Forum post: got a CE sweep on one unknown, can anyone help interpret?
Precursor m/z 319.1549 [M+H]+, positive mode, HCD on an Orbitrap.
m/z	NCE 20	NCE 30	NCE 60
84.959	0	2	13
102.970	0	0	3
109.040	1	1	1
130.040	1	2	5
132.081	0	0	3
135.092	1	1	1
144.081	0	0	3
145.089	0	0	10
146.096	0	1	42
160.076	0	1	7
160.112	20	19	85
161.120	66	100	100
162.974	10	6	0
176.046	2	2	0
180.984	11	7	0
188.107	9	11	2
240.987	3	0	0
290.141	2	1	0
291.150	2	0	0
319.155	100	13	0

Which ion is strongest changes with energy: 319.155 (C19H19N4O+) at the low end, 161.120 (C11H15N+) at the high end.
Assigned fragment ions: 188.107 C12H14NO+, 161.120 C11H15N+, 160.112 C11H14N+, 146.096 C10H12N+, 145.089 C10H11N+
Best-fit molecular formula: C19H18N4O
Enter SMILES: N1(C(=O)c2nnc3ccccc3n2)CCCc2cc(C)cc(C)c21
